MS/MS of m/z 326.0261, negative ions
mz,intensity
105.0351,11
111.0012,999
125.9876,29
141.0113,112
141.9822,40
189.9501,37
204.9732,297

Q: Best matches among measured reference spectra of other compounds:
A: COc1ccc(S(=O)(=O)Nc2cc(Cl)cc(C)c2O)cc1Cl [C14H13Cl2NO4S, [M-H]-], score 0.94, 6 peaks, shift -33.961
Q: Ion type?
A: [M-H]-
Q: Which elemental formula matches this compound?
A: C14H14ClNO4S
Q: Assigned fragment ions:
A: 204.9732 C7H6ClO3S-, 141.0113 C7H6ClO-, 111.0012 C6H4Cl-
Q: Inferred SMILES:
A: COc1ccc(S(=O)(=O)Nc2c(C)cccc2O)cc1Cl
Q: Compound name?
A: 3-chloro-N-(2-hydroxy-6-methylphenyl)-4-methoxybenzene-1-sulfonamide
Q: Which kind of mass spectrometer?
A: Bruker timsTOF Pro 2
Q: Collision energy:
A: 40 eV
Q: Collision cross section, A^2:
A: 168.3
